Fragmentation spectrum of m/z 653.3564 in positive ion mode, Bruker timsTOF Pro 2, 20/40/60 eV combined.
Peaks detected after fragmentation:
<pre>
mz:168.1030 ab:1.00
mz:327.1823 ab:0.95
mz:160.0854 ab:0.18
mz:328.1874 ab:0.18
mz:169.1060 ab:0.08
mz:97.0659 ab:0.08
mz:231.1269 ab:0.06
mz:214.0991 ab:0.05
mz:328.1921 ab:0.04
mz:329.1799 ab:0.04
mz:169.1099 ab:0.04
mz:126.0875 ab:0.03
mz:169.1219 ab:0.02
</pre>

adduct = [2M+H]+
formula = C18H22N4O2
smiles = O=C(CCNC(=O)C1CCCC1)Nc1cccc(-c2ccn[nH]2)c1
